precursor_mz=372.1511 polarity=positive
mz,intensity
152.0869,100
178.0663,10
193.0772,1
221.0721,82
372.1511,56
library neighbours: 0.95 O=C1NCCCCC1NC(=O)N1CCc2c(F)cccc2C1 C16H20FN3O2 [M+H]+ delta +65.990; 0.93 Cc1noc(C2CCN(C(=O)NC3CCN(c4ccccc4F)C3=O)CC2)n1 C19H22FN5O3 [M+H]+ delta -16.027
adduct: [M+H]+
formula: C20H19F2N3O2
rdbe: 12
smiles: N1(C(=O)NC2CCN(c3ccccc3F)C2=O)CCc2cc(F)ccc2C1
instrument: Orbitrap ID-X
collision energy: NCE 15%
